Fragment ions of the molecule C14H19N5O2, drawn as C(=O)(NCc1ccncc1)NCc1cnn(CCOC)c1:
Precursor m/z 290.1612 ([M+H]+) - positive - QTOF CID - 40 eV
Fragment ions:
MAJOR (over 30%) | 81.045 [C4H5N2+], 107.061 [C6H7N2+], 135.056 [C7H7N2O+], 139.087 [C7H11N2O+]
MODERATE (5 to 30%) | 80.050 [C5H6N+], 93.058 [C6H7N+], 95.061 [C5H7N2+], 109.076 [C6H9N2+], 127.087 [C6H11N2O+]
MINOR (up to 5%) | 134.048, 147.055 [C8H7N2O+], 151.075
